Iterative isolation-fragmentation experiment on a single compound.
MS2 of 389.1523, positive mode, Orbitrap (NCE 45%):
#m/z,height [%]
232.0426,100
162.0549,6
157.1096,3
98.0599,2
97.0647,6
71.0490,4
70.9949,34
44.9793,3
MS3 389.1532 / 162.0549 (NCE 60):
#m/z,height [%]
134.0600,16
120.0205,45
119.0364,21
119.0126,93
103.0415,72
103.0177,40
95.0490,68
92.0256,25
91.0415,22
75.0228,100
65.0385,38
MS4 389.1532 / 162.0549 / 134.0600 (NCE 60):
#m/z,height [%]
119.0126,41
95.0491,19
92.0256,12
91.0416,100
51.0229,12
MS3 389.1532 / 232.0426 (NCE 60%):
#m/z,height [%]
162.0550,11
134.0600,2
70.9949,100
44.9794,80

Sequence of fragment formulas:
C20H25N2O4S+, minus C8H15NO2 gives C12H10NO2S+
adduct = [M+H]+
formula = C20H24N2O4S
smiles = COC(=O)c1ccc(-c2nc(CN3CCOC(C4CCCO4)C3)cs2)cc1
